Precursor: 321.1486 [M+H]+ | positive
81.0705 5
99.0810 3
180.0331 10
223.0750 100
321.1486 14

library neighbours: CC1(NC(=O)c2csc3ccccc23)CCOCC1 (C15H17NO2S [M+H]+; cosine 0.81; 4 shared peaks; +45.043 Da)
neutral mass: 320.1404
formula: C16H21ClN4O
fragments: 223.0750 C10H12ClN4+; 180.0331 C8H7ClN3+; 99.0810 C6H11O+; 81.0705 C6H9+
smiles: CC(C)CCC(=O)N1CCN(c2ncc(C#N)cc2Cl)CC1
name: 5-chloro-6-[4-(4-methylpentanoyl)piperazin-1-yl]pyridine-3-carbonitrile
instrument: Bruker timsTOF Pro 2
collision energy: 20 eV
ccs: 182.8
